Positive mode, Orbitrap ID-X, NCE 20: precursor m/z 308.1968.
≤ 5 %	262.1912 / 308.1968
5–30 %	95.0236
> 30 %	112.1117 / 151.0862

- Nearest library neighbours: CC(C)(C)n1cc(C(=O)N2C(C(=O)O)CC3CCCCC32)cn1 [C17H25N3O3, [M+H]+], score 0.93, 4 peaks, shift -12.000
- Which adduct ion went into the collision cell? [M+H]+
- Molecular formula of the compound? C16H25N3O3
- Precursor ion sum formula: C16H26N3O3+
- Main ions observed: 151.0862 C8H11N2O+; 112.1117 C7H14N+; 95.0236 C4H3N2O+
- Substructure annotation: carboxylic acid, amide, pyrazole
- Annotated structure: CC(C)(C)n1cc(C(=O)NC2(C(=O)O)CCCCCC2)cn1
